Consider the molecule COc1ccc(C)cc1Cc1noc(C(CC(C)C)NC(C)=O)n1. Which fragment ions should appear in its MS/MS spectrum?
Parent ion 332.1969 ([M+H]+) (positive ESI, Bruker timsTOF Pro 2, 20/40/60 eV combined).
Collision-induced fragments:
(79.0554, 13) = C6H7+, (86.0974, 18) = C5H12N+, (105.0706, 66) = C8H9+, (135.0813, 100) = C9H11O+, (146.0844, 15) = C9H10N2+, (162.0802, 24) = C9H10N2O+, (177.1031, 68) = C10H13N2O+, (273.1606, 16) = C16H21N2O2+
